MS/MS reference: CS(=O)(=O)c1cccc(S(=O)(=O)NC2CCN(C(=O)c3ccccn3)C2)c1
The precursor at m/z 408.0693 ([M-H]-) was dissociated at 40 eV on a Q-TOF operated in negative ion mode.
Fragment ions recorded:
strong (>30%): 155.0175 [C7H7O2S-] 170.0289 [C7H8NO2S-] 218.9794 [C7H7O4S2-] 223.0546 [C10H11N2O2S-] 233.9905 [C7H8NO4S2-] 408.0688 [C17H18N3O5S2-]
medium (5-30%): 133.0413 [C7H5N2O-] 135.0564 [C7H7N2O-] 155.0050 [C6H5NO2S-] 188.0820 [C10H10N3O-] 194.0275 [C9H8NO2S-] 210.0599 [C10H12NO2S-] 218.0284 274.0203 [C10H12NO4S2-] 316.0764 [C15H14N3O3S-] 344.1090
Collision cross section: 191.3
